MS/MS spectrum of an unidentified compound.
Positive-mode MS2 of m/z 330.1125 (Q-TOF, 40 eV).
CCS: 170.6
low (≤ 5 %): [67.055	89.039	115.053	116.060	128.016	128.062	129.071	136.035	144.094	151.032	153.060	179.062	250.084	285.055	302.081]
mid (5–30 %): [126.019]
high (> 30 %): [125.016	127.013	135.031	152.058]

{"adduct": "[M+H]+", "formula": "C16H16ClN5O", "smiles": "O=c1nc(NCC2(c3cccc(Cl)c3)CCC2)[nH]c2[nH]ncc12"}
